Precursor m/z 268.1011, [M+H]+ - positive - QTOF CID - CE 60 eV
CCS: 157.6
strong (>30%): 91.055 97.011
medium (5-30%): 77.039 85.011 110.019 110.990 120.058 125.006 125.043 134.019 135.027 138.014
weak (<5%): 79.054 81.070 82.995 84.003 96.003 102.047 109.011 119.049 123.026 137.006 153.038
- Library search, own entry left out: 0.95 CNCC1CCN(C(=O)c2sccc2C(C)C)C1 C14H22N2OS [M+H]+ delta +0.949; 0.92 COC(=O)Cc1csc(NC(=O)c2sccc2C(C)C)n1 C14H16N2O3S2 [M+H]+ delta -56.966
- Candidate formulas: C10H18FNO4S (-0.9 ppm), C13H17NO3S (+3.4 ppm), C10H21NO3S2 (-9.2 ppm); 17 CHNOPSFCl formulas within 10 ppm
- Neutral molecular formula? C13H17NO3S
- Structure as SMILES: C(C)(C)c1ccsc1C(=O)N1CCC(C(=O)O)C1
- State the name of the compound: 1-[3-(propan-2-yl)thiophene-2-carbonyl]pyrrolidine-3-carboxylic acid
